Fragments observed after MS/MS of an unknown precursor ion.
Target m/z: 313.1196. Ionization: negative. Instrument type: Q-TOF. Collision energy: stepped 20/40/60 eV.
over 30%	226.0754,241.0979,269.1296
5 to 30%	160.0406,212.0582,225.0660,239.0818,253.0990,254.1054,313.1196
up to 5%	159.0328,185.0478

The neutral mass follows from [M-H]- as 313.1196 + 1.0073 = 314.1269 Da.
10 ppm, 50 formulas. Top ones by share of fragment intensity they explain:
C17H18N2O4 +0.7 ppm, 100%
C12H19ClN6O2 +3.4 ppm, 98%
C11H19N6O3P +4.0 ppm, 98%
C10H15FN8O3 +5.6 ppm, 98%
The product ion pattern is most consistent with C17H18N2O4 (mass error +0.7 ppm, RDBE 10).
Formulas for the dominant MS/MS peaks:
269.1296 C16H17N2O2-, loss of carbon dioxide (CO2)
254.1054 C15H14N2O2-, loss of C2H3O2
253.0990 C15H13N2O2-, loss of C2H4O2
241.0979 C14H13N2O2-, loss of C3H4O2
239.0818 C14H11N2O2-, loss of C3H6O2
226.0754 C13H10N2O2-, loss of C4H7O2
225.0660 C13H9N2O2-, loss of C4H8O2
212.0582 C12H8N2O2-, loss of C5H9O2
160.0406 C9H6NO2-, loss of C8H11NO2
Observed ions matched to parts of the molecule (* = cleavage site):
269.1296 *c1cnc(C=Cc2ccc(OC)c(O)c2)nc1C(C)C
226.0754 *c1cnc(C=Cc2ccc(OC)c(O)c2)nc1*
225.0660 *c1cnc(C=Cc2ccc(OC)c(O)c2)nc1*
The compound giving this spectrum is 2-[2-(3-hydroxy-4-methoxyphenyl)ethenyl]-4-(propan-2-yl)pyrimidine-5-carboxylic acid, C17H18N2O4, SMILES COc1ccc(C=Cc2ncc(C(=O)O)c(C(C)C)n2)cc1O.
